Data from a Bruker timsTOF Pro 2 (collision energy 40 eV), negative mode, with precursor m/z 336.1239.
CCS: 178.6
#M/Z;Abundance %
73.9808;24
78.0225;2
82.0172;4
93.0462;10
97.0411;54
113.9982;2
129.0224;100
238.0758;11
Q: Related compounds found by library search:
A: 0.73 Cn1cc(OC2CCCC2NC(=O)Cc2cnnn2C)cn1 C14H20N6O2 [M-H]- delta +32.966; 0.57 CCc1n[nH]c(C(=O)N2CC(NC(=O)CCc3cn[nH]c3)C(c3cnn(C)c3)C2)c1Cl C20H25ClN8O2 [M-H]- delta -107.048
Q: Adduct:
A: [M-H]-
Q: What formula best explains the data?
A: C15H20ClN5O2
Q: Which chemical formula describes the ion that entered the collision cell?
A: C15H19ClN5O2-
Q: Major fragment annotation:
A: 238.0758 C11H13ClN3O-; 129.0224 C5H6ClN2-; 97.0411 C4H5N2O-; 93.0462 C5H5N2-
Q: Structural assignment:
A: CCc1n[nH]c(C(=O)NC2CCCC2Oc2cnn(C)c2)c1Cl
